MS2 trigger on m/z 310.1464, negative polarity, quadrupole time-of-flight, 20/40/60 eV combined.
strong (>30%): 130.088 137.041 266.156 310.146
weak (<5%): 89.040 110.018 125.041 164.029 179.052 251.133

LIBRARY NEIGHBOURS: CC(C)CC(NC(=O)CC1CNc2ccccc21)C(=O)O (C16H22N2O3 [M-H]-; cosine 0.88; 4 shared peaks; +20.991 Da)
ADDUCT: [M-H]-
FORMULA: C16H22FNO4
SMILES: COc1ccc(CCC(=O)NC(C)(C(=O)O)C(C)C)cc1F
